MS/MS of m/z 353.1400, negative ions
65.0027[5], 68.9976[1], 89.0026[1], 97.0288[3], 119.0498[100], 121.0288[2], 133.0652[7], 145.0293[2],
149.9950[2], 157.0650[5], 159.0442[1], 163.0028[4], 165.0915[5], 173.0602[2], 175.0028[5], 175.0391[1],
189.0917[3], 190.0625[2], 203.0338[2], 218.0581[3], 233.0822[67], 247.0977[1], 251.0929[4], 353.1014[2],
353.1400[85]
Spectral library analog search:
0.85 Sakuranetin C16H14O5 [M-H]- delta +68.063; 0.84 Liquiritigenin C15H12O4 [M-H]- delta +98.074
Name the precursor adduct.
[M-H]-
Exact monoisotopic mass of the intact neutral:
354.1467
Possible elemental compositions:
C21H22O5 (+1.6 ppm), C13H23F5O5 (+2.0 ppm), C14H20ClFN8 (-3.0 ppm); 31 CHNOPSFCl formulas within 5 ppm
Which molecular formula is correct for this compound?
C21H22O5
Fragment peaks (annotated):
233.0822 C13H13O4-, 133.0652 C9H9O-, 119.0498 C8H7O-
Ring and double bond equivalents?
11
Identify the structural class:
Flavonoids / Flavans
Name:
Isoxanthohumol(Sophora)
Compound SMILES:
COc1cc(O)c(CC=C(C)C)c2c1C(=O)CC(c1ccc(O)cc1)O2
Family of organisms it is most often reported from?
Cannabaceae
MS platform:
Orbitrap ID-X
Energy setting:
NCE 20/30/45/60 merged
